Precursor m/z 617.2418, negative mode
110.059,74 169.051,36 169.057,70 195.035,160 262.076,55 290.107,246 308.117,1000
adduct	[2M-H]-
neutral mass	309.1244
formula	C15H20ClN3O2
fragments	308.117 C15H19ClN3O2-, 290.107 C15H17ClN3O-, 262.076 C13H13ClN3O-
smiles	CCNc1ccc(Cl)cc1NC(=O)C1CCCCC(=O)N1
instrument	Bruker timsTOF Pro 2
collision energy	60 eV
ccs	251.3
